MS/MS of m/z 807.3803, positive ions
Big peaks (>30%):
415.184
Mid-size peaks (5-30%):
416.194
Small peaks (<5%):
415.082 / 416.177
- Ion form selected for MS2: [2M+Na]+
- Which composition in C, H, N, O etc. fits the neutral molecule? C21H24N6O2
- Unsaturation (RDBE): 13
- Which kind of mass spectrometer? Bruker timsTOF Pro 2
- Which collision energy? 60 eV
- CCS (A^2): 283.6
